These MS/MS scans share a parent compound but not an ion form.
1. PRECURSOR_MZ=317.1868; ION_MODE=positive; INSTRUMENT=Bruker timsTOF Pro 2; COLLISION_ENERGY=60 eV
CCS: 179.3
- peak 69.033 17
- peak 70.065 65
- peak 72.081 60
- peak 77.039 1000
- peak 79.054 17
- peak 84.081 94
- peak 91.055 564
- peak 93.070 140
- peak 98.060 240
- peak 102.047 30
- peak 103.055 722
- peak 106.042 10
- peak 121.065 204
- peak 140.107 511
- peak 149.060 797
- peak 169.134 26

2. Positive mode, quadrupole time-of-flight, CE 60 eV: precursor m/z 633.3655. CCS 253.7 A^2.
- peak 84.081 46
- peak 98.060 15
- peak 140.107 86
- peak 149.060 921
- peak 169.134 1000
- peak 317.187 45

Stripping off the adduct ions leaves 316.1795 from 317.1868 as [M+H]+; 316.1791 from 633.3655 as [2M+H]+.
{"formula": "C18H24N2O3", "fragments": "from the [M+H]+ precursor, 149.060 C9H9O2+; 140.107 C8H14NO+; 103.055 C8H7+; 91.055 C7H7+; 77.039 C6H5+", "smiles": "CCc1cc(C(=O)N2CCC(C(=O)N3CCCC3)C2)ccc1O"}
